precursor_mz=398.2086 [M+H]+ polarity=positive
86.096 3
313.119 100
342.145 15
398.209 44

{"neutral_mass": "397.2002", "candidate_formulas": "C13H29FN7O4P (+2.7 ppm), C22H27N3O4 (+2.9 ppm), C18H33ClFNO5 (-4.5 ppm), C14H29ClF5N5 (-4.6 ppm), C15H24FN9O3 (+6.8 ppm); 70 CHNOPSFCl formulas within 10 ppm", "formula": "C22H27N3O4", "fragments": "342.145 C18H20N3O4+, 313.119 C17H17N2O4+", "rdbe": "11", "smiles": "COc1cc(OC)cc(-c2cccc(NC(=O)C3CC(=O)N(C(C)(C)C)C3)n2)c1", "instrument": "Bruker timsTOF Pro 2", "collision_energy": "20 eV", "ccs": "203.9"}
